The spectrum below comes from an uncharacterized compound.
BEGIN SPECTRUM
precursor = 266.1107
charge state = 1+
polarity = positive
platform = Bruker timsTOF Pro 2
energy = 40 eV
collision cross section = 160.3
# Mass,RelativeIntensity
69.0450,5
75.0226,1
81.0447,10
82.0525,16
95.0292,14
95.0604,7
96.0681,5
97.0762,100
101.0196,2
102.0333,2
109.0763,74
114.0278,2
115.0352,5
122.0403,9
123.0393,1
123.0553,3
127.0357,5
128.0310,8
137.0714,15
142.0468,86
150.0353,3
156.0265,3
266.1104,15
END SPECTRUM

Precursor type [M+H]+; M(neutral) = 266.1107 - 1.0073 = 265.1034 Da.
Only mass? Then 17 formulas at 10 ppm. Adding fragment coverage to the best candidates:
C10H14F3N3O2 -1.5 ppm, 95%
C13H13F2N3O +2.8 ppm, 99%
C10H17F2N3OS -9.9 ppm, 95%
Top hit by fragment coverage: C13H13F2N3O [+2.8 ppm, RDBE 8]
Fragment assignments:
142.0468 C7H6F2N+, loss of C6H8N2O
137.0714 C7H9N2O+, loss of C6H5F2N
109.0763 C6H9N2+, loss of C7H5F2NO
97.0762 C5H9N2+, loss of C8H5F2NO
82.0525 C4H6N2+, loss of C9H8F2NO
Rough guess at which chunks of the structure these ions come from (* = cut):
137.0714 *C(=O)Cn1ccnc1CC
109.0763 *Cn1ccnc1CC
97.0762 *n1ccnc1CC
Match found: C13H13F2N3O / CCc1nccn1CC(=O)Nc1cc(F)ccc1F
